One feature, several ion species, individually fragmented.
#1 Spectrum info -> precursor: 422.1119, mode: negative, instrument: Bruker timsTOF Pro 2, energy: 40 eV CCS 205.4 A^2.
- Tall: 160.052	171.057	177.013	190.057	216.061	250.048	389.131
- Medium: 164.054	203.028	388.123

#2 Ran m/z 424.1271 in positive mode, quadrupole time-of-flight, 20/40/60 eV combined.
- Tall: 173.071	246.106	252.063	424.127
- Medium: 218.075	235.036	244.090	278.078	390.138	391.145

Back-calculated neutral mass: 423.1192 from 422.1119 as [M-H]-; 423.1198 from 424.1271 as [M+H]+.
1. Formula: C21H21N5OS2
2. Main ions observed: from the [M-H]- precursor, 250.048 C11H12N3S2-; 216.061 C11H10N3S-; 203.028 C10H7N2OS-; 190.057 C10H10N2S-; 171.057 C10H7N2O-
3. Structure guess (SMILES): CC1CCc2c(sc3nc(SC(C)c4nc5ccccc5c(=O)[nH]4)nc(N)c23)C1
